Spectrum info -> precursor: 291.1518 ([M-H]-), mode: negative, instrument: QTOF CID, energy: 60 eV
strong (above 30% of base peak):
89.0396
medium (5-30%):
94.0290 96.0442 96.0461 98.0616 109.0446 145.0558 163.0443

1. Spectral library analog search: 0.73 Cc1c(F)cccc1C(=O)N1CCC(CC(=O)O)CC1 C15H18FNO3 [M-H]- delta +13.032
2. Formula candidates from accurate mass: C17H25O2P (-0.5 ppm), C18H25ClO (-1.1 ppm), C16H21FN2O2 (+1.3 ppm), C13H22F2N2O3 (-2.6 ppm); 14 CHNOPSFCl formulas within 10 ppm
3. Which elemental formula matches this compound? C16H21FN2O2
4. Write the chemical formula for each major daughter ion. 163.0443 C9H6FNO-, 109.0446 C7H6F-, 98.0616 C5H8NO-, 96.0442 C5H6NO-, 94.0290 C5H4NO-, 89.0396 C7H5-
5. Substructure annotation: amide; lactam; benzene ring; aryl fluoride
6. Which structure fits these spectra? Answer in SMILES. CCC(NC(=O)C1CCCC(=O)N1)c1ccc(C)c(F)c1
